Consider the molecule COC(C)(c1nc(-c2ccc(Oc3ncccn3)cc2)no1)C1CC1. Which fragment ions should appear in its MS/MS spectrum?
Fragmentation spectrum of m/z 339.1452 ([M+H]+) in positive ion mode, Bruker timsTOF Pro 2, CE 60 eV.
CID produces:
strong: 155.061 [C10H7N2+]. medium: 198.067 102.035 171.056 [C10H7N2O+] 170.072 129.046 [C8H5N2+] 128.050 116.051 143.061 [C9H7N2+]. weak: 97.041 [C4H5N2O+] 214.062 142.053 [C9H6N2+] 153.045 [C10H5N2+] 130.041 250.098 101.039.
